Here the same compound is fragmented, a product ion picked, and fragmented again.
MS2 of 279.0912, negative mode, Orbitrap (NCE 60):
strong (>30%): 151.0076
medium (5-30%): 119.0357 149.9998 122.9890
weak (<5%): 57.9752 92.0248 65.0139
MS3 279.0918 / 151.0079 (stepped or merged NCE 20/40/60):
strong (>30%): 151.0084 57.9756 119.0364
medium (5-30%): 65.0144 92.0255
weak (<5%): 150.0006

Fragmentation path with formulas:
C12H15N4O2S-, minus C7H12O2 gives C5H3N4S-
- Precursor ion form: [M-H]-
- Assigned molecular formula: C12H16N4O2S
- SMILES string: CCOC(=O)CCC(C)Sc1nc2ncncc2[nH]1
